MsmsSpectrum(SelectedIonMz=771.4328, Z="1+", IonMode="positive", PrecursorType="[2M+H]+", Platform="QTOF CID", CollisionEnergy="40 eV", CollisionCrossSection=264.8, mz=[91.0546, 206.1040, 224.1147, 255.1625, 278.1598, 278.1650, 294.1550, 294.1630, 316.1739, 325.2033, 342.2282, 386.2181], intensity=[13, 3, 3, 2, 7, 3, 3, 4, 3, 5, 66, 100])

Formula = C20H27N5O3
Smiles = CCCC(=O)N1CCC(c2n[nH]c(CNC(=O)OCc3ccccc3)n2)CC1
